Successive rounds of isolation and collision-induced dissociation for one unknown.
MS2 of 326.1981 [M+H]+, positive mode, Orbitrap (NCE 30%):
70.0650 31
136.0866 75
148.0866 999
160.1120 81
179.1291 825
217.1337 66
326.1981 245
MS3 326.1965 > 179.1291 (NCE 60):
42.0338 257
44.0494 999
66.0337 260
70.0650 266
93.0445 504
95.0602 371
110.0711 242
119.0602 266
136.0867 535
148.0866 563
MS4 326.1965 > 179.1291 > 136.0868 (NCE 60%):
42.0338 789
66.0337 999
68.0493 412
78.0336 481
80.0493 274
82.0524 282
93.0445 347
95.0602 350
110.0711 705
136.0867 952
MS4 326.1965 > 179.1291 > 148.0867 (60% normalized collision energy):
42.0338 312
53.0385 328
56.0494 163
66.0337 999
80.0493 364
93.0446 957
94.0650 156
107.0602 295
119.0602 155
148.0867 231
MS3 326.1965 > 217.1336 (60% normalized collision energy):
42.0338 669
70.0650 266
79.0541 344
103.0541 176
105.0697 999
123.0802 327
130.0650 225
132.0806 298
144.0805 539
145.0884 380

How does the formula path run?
C18H24N5O+ -(C9H9NO)-> C9H15N4+ -(C2H5N)-> C7H10N3+
C18H24N5O+ -(C9H9NO)-> C9H15N4+ -(CH5N)-> C8H10N3+
C18H24N5O+ -(C5H7N3)-> C13H17N2O+
Q: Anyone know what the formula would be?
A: C18H23N5O
Q: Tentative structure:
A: Cc1cc(C)cc(NC(=O)N(C)C2CN(c3ccc(C)nn3)C2)c1
Q: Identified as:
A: 1-(3,5-dimethylphenyl)-3-methyl-3-[1-(6-methylpyridazin-3-yl)azetidin-3-yl]urea
